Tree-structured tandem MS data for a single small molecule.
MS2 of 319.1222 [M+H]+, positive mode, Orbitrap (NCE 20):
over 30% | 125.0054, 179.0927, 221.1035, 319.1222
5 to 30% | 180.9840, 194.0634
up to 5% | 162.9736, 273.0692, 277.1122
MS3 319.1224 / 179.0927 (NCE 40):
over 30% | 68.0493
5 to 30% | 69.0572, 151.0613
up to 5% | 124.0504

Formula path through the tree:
C15H19N4O2S+, minus C7H8OS gives C8H11N4O+
Q: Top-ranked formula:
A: C15H18N4O2S
Q: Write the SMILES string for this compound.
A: CC(=O)Nc1cnn(C2CCN(C(=O)c3cc(C)cs3)C2)c1
